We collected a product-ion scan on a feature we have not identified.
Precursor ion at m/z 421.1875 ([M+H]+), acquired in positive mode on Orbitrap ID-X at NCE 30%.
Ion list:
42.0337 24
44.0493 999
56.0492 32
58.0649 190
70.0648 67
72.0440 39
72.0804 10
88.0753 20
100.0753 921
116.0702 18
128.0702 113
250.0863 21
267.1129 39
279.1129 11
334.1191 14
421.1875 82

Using [M+H]+, the arithmetic 421.1875 - 1.0073 gives 420.1802 Da for M.
For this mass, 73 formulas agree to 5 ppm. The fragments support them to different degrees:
C16H24N10O2S -0.5 ppm, 100%
C23H24N4O4 +1.1 ppm, 100%
C15H25F5N4O4 +1.5 ppm, 100%
C13H22F2N10O4 +2.1 ppm, 100%
Coverage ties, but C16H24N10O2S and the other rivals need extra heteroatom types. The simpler C23H24N4O4 is right (+1.1 ppm; RDBE 14).
My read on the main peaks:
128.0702 C6H10NO2+, loss of C17H15N3O2
100.0753 C5H10NO+, loss of C18H15N3O3
70.0648 C4H8N+, loss of C19H17N3O4
58.0649 C3H8N+, loss of C20H17N3O4
44.0493 C2H6N+, loss of C21H19N3O4
Fragment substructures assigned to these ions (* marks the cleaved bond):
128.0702 *C(=O)C1CNCCCO1
100.0753 *C1CNCCCO1
70.0648 *CCCNC*
Which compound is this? brensocatib, C23H24N4O4, SMILES Cn1c(=O)oc2ccc(-c3ccc(CC(C#N)NC(=O)C4CNCCCO4)cc3)cc21.
